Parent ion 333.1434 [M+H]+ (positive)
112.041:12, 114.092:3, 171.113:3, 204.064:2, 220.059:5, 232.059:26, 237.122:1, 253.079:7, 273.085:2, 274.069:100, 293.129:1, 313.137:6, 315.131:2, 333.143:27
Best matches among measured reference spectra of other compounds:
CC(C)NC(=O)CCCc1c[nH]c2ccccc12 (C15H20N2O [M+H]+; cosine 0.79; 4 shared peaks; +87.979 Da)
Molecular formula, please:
C15H19F3N2O3
Ion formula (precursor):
C15H20F3N2O3+
Can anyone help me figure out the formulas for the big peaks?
313.137 C15H19F2N2O3+; 274.069 C12H11F3NO3+; 232.059 C10H9F3NO2+
Identify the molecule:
N-(propan-2-yl)-3-{2-[4-(trifluoromethyl)phenoxy]acetamido}propanamide
Structure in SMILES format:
CC(C)NC(=O)CCNC(=O)COc1ccc(C(F)(F)F)cc1
Instrument:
Bruker timsTOF Pro 2
Collision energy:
20 eV
CCS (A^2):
184.8
